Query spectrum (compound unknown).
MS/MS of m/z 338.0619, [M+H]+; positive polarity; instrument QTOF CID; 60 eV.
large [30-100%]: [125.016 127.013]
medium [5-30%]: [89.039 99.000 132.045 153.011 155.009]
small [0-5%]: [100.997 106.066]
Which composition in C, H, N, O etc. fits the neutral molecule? C16H16ClNO3S
Key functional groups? amide, benzene ring, aryl chloride
Structure, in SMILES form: Cc1cc(C(=O)Nc2ccccc2CS(C)(=O)=O)ccc1Cl
Name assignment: 4-chloro-N-[2-(methanesulfonylmethyl)phenyl]-3-methylbenzamide
